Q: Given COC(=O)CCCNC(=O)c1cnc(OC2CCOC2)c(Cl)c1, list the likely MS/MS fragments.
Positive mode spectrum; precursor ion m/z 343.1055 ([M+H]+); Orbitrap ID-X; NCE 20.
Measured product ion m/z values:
**moderate (5-30%)** 71.049, 100.076, 118.086, 241.037, 343.105
**intense (>30%)** 155.984, 226.027, 273.064
